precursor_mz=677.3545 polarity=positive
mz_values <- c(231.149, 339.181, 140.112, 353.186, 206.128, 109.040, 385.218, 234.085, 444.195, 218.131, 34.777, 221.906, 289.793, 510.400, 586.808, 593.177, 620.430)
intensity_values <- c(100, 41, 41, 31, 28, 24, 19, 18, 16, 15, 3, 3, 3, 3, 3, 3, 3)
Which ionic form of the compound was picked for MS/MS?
[2M+H]+
Exact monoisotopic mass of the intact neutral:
338.1743
MolecularFormula:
C19H22N4O2
Main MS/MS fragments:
339.181 C19H23N4O2+, 231.149 C14H19N2O+, 109.040 C5H5N2O+
Ring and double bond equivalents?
11
Groups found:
amide; methoxy; benzene ring; indole; piperidine; pyrazole
Which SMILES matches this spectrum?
COc1ccc2[nH]cc(C3CCN(C(=O)c4cn[nH]c4C)CC3)c2c1
MS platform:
Bruker timsTOF Pro 2
CE:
60 eV
CCS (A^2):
253.6
